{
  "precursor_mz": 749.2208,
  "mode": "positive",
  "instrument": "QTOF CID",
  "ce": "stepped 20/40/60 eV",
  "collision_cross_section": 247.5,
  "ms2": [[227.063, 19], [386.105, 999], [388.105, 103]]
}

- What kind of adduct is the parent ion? [2M+Na]+
- What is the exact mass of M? 363.1154
- Suggest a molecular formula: C19H17N5OS
